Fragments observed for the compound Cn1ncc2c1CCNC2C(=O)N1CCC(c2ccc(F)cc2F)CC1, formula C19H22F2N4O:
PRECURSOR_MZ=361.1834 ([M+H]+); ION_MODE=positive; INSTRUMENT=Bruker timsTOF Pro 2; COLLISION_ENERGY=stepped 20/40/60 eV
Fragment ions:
109.0765;10|136.0873;100|361.1836;3
CCS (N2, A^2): 190.9
